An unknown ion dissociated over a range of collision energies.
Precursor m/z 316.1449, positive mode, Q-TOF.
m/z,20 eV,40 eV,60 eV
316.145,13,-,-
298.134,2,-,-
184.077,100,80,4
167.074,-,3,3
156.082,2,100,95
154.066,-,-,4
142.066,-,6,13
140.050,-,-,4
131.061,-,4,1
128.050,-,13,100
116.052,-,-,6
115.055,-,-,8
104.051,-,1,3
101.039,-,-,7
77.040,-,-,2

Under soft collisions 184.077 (C12H10NO+) leads; under hard collisions 128.050 (C9H6N+) leads.
Question: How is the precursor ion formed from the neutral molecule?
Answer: [M+H]+
Question: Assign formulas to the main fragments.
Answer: 184.077 C12H10NO+, 156.082 C11H10N+, 142.066 C10H8N+, 128.050 C9H6N+
Question: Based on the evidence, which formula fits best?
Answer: C20H17N3O
Question: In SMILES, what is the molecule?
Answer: O=C(CCc1ccc2ccccc2n1)Nc1cccc2cc[nH]c12
